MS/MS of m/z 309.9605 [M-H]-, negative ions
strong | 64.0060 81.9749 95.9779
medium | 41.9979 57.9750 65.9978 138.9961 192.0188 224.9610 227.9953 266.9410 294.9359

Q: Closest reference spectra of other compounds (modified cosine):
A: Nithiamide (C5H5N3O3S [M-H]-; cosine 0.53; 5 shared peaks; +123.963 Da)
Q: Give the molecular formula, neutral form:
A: C12H7Cl2N3OS
Q: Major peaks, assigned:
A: 294.9359 C11H3Cl2N3OS-, 266.9410 C10H3Cl2N3S-, 192.0188 C11H2N3O-
Q: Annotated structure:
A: c1(C#N)c(SC)nc(-c2ccc(Cl)cc2Cl)[nH]c1=O
Q: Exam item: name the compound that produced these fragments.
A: 2-(2,4-dichlorophenyl)-4-hydroxy-6-(methylsulfanyl)-5-pyrimidinecarbonitrile
Q: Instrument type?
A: Orbitrap ID-X
Q: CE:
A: NCE 60
